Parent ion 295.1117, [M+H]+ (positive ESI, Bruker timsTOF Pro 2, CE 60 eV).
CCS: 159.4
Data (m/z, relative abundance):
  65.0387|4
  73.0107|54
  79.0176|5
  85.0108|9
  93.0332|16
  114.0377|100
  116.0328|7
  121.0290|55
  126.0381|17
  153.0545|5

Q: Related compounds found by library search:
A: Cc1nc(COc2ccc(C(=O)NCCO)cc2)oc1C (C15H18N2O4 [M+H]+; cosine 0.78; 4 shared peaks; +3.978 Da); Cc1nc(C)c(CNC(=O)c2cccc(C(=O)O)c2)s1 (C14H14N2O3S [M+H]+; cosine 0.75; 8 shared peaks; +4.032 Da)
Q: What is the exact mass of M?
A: 294.1038
Q: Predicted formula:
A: C14H18N2O3S
Q: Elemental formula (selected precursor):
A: C14H19N2O3S+
Q: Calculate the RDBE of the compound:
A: 7
Q: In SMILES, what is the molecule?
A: COC(=O)c1cc(CNCc2sc(C)nc2C)oc1C
